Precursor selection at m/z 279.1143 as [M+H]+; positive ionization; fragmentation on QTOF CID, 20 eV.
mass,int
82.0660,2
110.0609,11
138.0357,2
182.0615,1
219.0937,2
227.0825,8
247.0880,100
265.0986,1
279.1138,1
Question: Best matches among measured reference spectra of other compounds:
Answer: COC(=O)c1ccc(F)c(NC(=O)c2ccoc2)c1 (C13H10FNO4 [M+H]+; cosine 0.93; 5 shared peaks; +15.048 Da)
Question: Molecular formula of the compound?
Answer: C14H15FN2O3
Question: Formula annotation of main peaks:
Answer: 247.0880 C13H12FN2O2+
Question: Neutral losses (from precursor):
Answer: CH4O (methanol) to 247.0880
Question: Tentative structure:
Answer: COC(=O)c1ccc(F)c(NCc2c(C)noc2C)c1
